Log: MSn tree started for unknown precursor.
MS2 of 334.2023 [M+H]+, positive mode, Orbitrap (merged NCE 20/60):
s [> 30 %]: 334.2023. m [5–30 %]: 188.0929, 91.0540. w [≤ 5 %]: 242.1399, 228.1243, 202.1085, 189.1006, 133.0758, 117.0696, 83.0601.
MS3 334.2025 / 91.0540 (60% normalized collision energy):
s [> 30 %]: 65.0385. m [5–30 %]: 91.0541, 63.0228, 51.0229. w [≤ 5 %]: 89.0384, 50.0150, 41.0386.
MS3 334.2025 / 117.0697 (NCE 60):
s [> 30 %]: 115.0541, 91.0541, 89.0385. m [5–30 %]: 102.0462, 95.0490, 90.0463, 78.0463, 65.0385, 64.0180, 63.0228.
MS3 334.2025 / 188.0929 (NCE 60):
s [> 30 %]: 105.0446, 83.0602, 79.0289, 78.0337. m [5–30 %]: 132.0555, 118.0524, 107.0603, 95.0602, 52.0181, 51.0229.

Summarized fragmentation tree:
C20H24N5+, minus C13H17N5 gives C7H7+
C20H24N5+, minus C11H15N5 gives C9H9+
C20H24N5+, minus C11H14 gives C9H10N5+
Formula	C20H23N5
Smiles	Cc1cnn(-c2cc(N3CCC(Cc4ccccc4)CC3)ncn2)c1
